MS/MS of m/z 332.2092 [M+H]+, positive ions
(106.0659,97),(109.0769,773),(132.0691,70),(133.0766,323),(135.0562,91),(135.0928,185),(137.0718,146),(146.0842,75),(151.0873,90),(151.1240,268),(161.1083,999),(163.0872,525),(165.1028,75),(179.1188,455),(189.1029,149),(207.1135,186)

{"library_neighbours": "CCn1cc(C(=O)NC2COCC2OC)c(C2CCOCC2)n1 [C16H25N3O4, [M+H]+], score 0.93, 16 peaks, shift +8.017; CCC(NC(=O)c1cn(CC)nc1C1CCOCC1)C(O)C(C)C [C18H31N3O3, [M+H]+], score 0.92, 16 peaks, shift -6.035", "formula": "C17H25N5O2", "fragments": "207.1135 C11H15N2O2+, 179.1188 C10H15N2O+, 163.0872 C9H11N2O+, 161.1083 C10H13N2+, 151.1240 C9H15N2+, 135.0928 C8H11N2+, 133.0766 C8H9N2+, 109.0769 C6H9N2+", "smiles": "CCn1cc(C(=O)NC(C)c2ccn(C)n2)c(C2CCOCC2)n1", "instrument": "Bruker timsTOF Pro 2", "collision_energy": "40 eV", "ccs": "182.4"}
